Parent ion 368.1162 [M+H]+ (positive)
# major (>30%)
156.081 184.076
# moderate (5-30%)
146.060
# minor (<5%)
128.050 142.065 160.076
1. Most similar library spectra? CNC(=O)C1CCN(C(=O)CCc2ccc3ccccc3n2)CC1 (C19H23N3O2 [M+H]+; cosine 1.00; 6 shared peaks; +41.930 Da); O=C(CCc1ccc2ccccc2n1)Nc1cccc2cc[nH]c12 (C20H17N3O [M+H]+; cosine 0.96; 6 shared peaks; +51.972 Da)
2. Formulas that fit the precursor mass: C20H18ClN3O2 (+0.5 ppm), C11H22N5O5PS (+2.7 ppm), C18H17N5O2S (-3.7 ppm), C19H23Cl2NO2 (-4.5 ppm); 52 CHNOPSFCl formulas within 5 ppm
3. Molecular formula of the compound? C20H18ClN3O2
4. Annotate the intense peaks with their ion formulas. 184.076 C12H10NO+, 156.081 C11H10N+, 128.050 C9H6N+
5. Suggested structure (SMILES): C(=O)(CCc1ccc2ccccc2n1)NCC(=O)Nc1ccc(Cl)cc1
6. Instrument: Orbitrap ID-X
7. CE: 60% (normalized)
